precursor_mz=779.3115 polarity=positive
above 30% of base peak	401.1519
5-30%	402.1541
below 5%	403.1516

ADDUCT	[2M+Na]+
FORMULA	C19H26N2O4S
INSTRUMENT	Bruker timsTOF Pro 2
COLLISION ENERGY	20 eV
CCS	267.3
